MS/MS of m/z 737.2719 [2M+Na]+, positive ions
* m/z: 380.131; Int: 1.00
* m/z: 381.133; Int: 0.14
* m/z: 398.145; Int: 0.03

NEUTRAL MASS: 357.1410
FORMULA: C17H24FNO4S
INSTRUMENT: Bruker timsTOF Pro 2
COLLISION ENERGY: 40 eV
CCS: 281.8
